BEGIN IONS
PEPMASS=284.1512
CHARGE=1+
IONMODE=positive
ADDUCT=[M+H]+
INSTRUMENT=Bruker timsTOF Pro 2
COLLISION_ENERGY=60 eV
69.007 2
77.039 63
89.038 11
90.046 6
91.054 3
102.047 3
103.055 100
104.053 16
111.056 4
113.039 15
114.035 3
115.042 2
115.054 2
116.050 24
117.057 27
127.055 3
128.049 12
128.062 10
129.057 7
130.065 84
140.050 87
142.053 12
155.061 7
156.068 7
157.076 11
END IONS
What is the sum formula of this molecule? C15H17N5O. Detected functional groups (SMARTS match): aniline nitrogen; benzene ring; pyrazole. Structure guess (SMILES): CC(C)c1nnc(NCc2c[nH]nc2-c2ccccc2)o1.
